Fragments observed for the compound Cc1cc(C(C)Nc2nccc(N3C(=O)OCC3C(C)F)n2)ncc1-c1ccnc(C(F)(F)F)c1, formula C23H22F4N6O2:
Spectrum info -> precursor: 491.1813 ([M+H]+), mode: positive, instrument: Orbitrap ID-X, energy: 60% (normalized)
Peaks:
110.0713|0.07
146.0713|0.03
148.0744|0.03
163.0980|0.11
227.0942|0.07
265.0949|1.00
